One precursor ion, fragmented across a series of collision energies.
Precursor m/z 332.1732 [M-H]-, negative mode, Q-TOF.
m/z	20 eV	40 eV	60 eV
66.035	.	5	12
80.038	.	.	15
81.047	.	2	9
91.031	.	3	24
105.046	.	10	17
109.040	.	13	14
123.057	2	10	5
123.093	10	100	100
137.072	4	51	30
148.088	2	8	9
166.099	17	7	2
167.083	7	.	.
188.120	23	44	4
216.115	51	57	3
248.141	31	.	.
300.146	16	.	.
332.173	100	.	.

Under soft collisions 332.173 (C16H22N5O3-) leads; under hard collisions 123.093 (C7H11N2-) leads.
Q: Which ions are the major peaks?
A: 300.146 C15H18N5O2-; 248.141 C13H18N3O2-; 216.115 C12H14N3O-; 188.120 C11H14N3-; 166.099 C8H12N3O-; 137.072 C7H9N2O-; 123.093 C7H11N2-; 123.057 C6H7N2O-
Q: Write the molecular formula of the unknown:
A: C16H23N5O3
Q: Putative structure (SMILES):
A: COC1CC(c2nc(C)no2)N(C(=O)c2cc(CC(C)C)n[nH]2)C1
